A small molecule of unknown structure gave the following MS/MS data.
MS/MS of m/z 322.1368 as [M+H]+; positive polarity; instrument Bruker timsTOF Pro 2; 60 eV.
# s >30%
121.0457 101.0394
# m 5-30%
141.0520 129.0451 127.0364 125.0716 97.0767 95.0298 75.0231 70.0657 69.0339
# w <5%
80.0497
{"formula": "C16H17F2N3O2", "name": "3-(2,5-difluorophenyl)-1-[3-(3-methyl-1,2,4-oxadiazol-5-yl)pyrrolidin-1-yl]propan-1-one", "smiles": "Cc1noc(C2CCN(C(=O)CCc3cc(F)ccc3F)C2)n1"}
